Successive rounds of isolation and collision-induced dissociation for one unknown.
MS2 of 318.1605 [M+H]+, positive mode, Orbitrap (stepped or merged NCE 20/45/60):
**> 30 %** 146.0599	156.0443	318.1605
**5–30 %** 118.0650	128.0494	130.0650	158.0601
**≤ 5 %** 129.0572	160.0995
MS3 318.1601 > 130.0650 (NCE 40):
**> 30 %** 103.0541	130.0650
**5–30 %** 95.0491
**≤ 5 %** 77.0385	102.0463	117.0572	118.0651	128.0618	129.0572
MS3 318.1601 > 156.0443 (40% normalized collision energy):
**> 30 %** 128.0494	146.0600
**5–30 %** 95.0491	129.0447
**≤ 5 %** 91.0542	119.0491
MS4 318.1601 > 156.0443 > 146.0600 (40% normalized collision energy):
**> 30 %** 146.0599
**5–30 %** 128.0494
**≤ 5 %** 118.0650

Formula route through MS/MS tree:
C20H20N3O+ -(C11H12N2O)-> C9H8N+
C20H20N3O+ -(C10H14N2)-> C10H6NO+
1. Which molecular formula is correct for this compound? C20H19N3O
2. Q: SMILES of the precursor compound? O=C(c1cncc2ccccc12)N1CCN(c2ccccc2)CC1
